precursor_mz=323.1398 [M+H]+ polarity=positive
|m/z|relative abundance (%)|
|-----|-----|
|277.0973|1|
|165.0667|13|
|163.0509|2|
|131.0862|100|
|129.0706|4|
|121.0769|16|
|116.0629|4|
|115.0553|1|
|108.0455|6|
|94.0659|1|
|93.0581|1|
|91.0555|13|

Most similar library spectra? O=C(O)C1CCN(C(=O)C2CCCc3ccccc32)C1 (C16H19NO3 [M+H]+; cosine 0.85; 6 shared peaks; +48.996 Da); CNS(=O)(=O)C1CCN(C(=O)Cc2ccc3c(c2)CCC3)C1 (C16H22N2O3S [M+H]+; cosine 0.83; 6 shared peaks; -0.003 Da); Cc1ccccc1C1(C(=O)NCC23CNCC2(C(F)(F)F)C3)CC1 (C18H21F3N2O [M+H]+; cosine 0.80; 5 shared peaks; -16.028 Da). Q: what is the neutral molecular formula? C19H18N2O3. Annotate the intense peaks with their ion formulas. 131.0862 C10H11+; 121.0769 C7H9N2+; 91.0555 C7H7+. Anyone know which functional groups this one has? amide; benzene ring. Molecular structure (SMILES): c12ccccc1C(C(=O)Nc1ccc3c(c1)oc(=O)n3C)CCC2. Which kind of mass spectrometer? Bruker timsTOF Pro 2. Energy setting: 40 eV. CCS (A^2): 180.7.
